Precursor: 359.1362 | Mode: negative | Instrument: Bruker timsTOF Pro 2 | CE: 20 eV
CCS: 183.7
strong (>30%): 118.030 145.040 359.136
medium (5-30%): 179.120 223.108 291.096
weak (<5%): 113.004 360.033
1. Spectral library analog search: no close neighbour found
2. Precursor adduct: [M+HCOO]-
3. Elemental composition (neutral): C16H18N4O3
4. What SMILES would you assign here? N#Cc1cccc(OCc2cn(CC3(O)CCCOC3)nn2)c1
